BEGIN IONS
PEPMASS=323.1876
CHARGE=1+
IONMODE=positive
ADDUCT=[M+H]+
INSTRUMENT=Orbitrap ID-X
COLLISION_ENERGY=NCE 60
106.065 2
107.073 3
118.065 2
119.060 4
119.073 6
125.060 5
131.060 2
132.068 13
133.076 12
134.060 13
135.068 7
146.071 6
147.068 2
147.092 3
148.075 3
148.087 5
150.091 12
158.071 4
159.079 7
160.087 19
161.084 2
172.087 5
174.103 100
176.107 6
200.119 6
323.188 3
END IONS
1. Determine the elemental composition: C19H22N4O
2. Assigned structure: COc1cccc(N2CCN(c3nc4ccccc4n3C)CC2)c1
